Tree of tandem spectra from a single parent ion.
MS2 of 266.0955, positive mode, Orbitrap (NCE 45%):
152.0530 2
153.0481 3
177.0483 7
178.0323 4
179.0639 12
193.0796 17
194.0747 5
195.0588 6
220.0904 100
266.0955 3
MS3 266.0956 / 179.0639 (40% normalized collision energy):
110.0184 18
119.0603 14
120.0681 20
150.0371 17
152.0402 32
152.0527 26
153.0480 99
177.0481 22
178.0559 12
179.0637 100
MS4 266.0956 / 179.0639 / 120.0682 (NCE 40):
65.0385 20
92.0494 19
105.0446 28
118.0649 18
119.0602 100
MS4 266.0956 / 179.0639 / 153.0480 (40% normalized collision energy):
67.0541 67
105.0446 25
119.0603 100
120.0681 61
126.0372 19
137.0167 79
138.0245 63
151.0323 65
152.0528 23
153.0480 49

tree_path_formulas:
C12H16N3O2S+, minus C3H5NO2 gives C9H11N2S+, minus C2H2 gives C7H9N2S+
Give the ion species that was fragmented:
[M+H]+
Anyone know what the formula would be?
C12H15N3O2S
2D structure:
Cc1nc(NC(C)C(=O)O)c2c(C)c(C)sc2n1
